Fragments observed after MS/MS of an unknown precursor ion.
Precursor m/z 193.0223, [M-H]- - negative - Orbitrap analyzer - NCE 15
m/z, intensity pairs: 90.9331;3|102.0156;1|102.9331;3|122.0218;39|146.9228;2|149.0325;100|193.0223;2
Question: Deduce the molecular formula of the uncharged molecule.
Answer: C6H5F3N2O2
Question: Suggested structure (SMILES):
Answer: Cn1ncc(C(F)(F)F)c1C(=O)O
Question: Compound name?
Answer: 1-Methyl-4-(trifluoromethyl)-1H-pyrazole-5-carboxylic acid
